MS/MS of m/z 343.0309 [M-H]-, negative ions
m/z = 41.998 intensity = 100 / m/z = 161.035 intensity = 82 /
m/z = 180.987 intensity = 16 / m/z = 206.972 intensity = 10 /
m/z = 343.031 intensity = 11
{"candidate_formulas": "C17H13ClN2O2S (-1.3 ppm), C13H11F3N4S2 (+1.3 ppm), C11H13F4N2O2PS (+3.0 ppm), C11H8F3N6O2P (-4.8 ppm); 64 CHNOPSFCl formulas within 5 ppm", "formula": "C17H13ClN2O2S", "diagnostic_ions": "41.998 = cyanate", "smiles": "Cc1ccc2c(Cl)c(C(=O)Nc3ccc(C(N)=O)cc3)sc2c1", "instrument": "Orbitrap ID-X, MSn scans merged into one pseudo-MS2", "collision_energy": "NCE 15/20/40/60 merged"}
